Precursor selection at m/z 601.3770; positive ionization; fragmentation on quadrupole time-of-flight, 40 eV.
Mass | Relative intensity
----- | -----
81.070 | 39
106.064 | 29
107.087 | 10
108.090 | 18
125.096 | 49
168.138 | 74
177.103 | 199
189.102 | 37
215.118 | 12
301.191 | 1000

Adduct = [2M+H]+
Formula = C18H24N2O2
Smiles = O=C1C(NC2CCCC3OCCC23)CCN1c1ccccc1
